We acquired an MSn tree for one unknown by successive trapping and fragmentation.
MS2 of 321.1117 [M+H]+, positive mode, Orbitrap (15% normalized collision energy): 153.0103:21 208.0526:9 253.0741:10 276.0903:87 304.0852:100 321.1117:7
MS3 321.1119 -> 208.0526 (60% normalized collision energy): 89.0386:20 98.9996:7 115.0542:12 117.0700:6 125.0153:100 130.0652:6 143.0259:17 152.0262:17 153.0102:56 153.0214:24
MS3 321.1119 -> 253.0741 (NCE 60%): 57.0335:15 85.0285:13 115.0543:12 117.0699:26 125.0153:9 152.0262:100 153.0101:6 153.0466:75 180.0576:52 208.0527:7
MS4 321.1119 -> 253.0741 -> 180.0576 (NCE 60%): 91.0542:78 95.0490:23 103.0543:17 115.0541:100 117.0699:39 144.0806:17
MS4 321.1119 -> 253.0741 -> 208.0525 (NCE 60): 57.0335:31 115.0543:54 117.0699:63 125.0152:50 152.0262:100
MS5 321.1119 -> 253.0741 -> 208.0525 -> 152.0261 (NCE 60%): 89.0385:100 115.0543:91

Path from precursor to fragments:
C15H18ClN4O2+ -(C4H7N3O)-> C11H11ClNO+
C15H18ClN4O2+ -(C3H4N2)-> C12H14ClN2O2+ -(C2H3NO2)-> C10H11ClN+
C15H18ClN4O2+ -(C3H4N2)-> C12H14ClN2O2+ -(CH3NO)-> C11H11ClNO+ -(C3H4O)-> C8H7ClN+
{"formula": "C15H17ClN4O2", "smiles": "Cc1cc(C(=O)NC(C)(Cn2cccn2)C(N)=O)ccc1Cl"}
